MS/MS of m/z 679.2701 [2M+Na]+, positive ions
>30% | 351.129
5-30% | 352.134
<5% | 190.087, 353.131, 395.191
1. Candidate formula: C16H19F3N2O2
2. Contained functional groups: amide; benzene ring; pyrrolidine; trifluoromethyl
3. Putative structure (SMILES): c1cccc(C(=O)NCC(=O)N2CCC(C(F)(F)F)C2(C)C)c1
4. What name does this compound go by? N-{2-[2,2-dimethyl-3-(trifluoromethyl)pyrrolidin-1-yl]-2-oxoethyl}benzamide
5. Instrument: Bruker timsTOF Pro 2
6. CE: 60 eV
7. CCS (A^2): 254.2
